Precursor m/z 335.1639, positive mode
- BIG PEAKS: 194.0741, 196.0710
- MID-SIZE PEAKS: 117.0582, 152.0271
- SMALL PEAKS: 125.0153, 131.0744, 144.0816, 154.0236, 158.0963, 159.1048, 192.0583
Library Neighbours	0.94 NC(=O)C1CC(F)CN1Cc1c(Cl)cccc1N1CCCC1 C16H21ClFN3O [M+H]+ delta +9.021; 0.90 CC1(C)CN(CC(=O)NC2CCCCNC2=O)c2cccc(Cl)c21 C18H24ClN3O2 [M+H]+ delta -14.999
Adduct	[M+H]+
Neutral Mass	334.1560
Candidate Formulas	C17H23ClN4O (+1.7 ppm), C17H31ClS2 (+3.2 ppm), C15H28ClN2O2P (-3.2 ppm); 47 CHNOPSFCl formulas within 10 ppm
Formula	C17H23ClN4O
Fragments	194.0741 C11H13ClN+, 152.0271 C8H7ClN+, 117.0582 C8H7N+
Groups	tertiary amine; aniline nitrogen; urea; benzene ring; piperazine; pyrrolidine; aryl chloride
Smiles	O=C1NCC2CN(Cc3c(Cl)cccc3N3CCCC3)CCN12
Instrument	Bruker timsTOF Pro 2
Collision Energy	40 eV
Ccs	170.0
